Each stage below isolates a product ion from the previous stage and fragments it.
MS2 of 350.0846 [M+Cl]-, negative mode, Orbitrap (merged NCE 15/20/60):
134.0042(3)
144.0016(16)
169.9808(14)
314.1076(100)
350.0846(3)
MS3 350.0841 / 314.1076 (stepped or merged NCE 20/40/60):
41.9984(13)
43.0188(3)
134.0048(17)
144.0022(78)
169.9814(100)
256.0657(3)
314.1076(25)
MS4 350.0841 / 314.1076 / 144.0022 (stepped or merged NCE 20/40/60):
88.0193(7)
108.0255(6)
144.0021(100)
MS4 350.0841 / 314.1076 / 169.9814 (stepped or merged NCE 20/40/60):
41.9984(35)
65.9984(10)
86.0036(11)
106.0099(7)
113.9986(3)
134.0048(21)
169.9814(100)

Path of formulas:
C14H19Cl2FN3O2-, minus ClH gives C14H18ClFN3O2-, minus C8H14N2O2 gives C6H4ClFN-
C14H19Cl2FN3O2-, minus ClH gives C14H18ClFN3O2-, minus C7H16N2O gives C7H2ClFNO-
formula	C14H19ClFN3O2
smiles	CC(O)CN1CCN(C(=O)Nc2cc(F)cc(Cl)c2)CC1
